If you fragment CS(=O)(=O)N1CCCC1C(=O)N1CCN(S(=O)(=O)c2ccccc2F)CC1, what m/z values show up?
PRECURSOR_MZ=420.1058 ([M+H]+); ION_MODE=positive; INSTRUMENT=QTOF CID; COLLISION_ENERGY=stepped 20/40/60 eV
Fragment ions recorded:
s (> 30 %): 148.044 [C5H10NO2S+] 420.106 [C16H23FN3O5S2+]
m (5–30 %): 70.066 [C4H8N+] 150.040
w (≤ 5 %): 245.076 [C10H14FN2O2S+] 351.047
CCS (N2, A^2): 191.5
